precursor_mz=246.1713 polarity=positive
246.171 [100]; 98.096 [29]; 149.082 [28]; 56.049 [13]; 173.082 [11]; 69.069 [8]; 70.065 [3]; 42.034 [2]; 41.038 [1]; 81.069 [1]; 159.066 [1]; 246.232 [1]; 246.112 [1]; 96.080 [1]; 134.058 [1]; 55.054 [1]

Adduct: [M+H]+
Anyone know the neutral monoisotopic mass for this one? 245.1640
What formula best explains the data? C13H19N5
What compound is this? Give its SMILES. CC1CCNCC1N(C)c1ncnc2[nH]ccc12
Instrument: Orbitrap ID-X
Energy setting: stepped or merged NCE 20/45/60
